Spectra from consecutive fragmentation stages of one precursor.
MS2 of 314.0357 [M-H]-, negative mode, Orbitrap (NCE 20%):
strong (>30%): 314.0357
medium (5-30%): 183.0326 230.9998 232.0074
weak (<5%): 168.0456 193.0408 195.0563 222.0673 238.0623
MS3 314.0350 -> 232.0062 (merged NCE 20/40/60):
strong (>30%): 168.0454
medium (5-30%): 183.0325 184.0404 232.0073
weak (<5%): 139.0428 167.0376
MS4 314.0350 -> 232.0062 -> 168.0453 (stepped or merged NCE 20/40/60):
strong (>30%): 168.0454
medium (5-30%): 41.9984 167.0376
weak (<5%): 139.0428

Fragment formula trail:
C13H8N5O3S- -(C2H2N4)-> C11H6NO3S- -(O2S)-> C11H6NO-
Q: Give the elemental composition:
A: C13H9N5O3S
Q: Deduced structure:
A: S(=O)(=O)(Nc1ncn[nH]1)c1ccc2c3c(cccc13)C(=O)N2
